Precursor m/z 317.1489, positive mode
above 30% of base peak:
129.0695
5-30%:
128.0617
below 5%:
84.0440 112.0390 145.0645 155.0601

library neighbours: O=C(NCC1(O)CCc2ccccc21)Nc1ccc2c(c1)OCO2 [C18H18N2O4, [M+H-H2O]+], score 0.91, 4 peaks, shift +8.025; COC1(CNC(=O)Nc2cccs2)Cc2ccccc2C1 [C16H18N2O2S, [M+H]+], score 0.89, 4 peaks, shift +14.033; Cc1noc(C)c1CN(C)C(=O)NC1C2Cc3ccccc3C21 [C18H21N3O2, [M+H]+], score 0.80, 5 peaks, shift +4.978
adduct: [M+H]+
candidate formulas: C12H21ClN6O2 (+0.5 ppm), C17H20N2O4 (-2.2 ppm), C8H19F3N8S (+3.4 ppm); 21 CHNOPSFCl formulas within 5 ppm
formula: C17H20N2O4
fragments: 129.0695 C10H9+; 128.0617 C10H8+; 112.0390 C5H6NO2+
smiles: COC1(CNC(=O)CN2C(=O)CCC2=O)Cc2ccccc2C1
instrument: Orbitrap ID-X
collision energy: NCE 60%
